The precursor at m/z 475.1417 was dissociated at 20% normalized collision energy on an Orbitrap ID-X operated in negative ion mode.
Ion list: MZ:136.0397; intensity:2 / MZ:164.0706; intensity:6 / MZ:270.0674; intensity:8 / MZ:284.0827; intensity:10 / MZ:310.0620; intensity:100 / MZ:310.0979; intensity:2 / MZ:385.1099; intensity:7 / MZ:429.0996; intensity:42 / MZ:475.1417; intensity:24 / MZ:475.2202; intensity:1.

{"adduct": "[M-H]-", "candidate_formulas": "C25H21FN4O5 (-1.3 ppm), C20H21F5N4O4 (+1.4 ppm), C12H28F4N6O5S2 (-1.9 ppm), C16H27ClF6N2O5 (-4.8 ppm); 180 CHNOPSFCl formulas within 5 ppm", "formula": "C25H21FN4O5", "precursor_ion": "C25H20FN4O5-", "fragments": "429.0996 C23H14FN4O4-", "smiles": "CCOC(=O)c1ccccc1NC(=O)Cn1c(=O)n(Cc2ccc(F)cc2)c(=O)c2ncccc21"}
